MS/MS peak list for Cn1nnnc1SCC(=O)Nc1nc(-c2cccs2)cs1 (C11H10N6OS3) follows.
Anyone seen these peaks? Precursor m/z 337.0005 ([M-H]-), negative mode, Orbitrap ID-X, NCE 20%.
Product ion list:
[
55.030 58
115.008 46
179.981 16
189.012 44
190.927 28
263.017 54
337.000 100
]
